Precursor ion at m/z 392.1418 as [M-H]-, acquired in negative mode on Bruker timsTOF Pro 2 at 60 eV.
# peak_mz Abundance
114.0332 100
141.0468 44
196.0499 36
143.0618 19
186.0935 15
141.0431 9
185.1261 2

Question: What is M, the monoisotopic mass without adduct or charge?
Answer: 393.1489
Question: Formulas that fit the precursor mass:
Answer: C22H20FN3O3 (+0.5 ppm), C13H23N5O9 (-1.3 ppm), C13H30F2N3O2PS2 (+1.4 ppm), C12H18F3N9O3 (+1.5 ppm), C18H19N9S (+1.7 ppm); 121 CHNOPSFCl formulas within 10 ppm
Question: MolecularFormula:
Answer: C22H20FN3O3
Question: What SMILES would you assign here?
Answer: n1(-c2ccc(C(=O)N3CCC(C(=O)O)(c4ccccc4)CC3)cc2F)cccn1
